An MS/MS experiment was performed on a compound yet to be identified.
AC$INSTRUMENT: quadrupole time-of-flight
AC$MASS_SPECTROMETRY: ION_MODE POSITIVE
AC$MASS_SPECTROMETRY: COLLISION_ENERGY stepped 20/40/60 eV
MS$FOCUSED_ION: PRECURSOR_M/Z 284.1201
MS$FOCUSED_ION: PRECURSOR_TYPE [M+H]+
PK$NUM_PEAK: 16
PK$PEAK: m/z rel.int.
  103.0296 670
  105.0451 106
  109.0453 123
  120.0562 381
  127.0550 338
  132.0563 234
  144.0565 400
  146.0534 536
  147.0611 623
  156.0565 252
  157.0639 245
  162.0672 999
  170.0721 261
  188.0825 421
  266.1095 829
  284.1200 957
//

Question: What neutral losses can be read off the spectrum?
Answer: H2O (water) to 266.1095
Question: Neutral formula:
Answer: C16H14FN3O
Question: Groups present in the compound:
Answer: alcohol, aniline nitrogen, nitrile, benzene ring, pyridine, pyrrolidine, aryl fluoride
Question: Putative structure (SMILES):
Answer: N#Cc1ccc(N2CC(O)CC2c2ccc(F)cc2)nc1
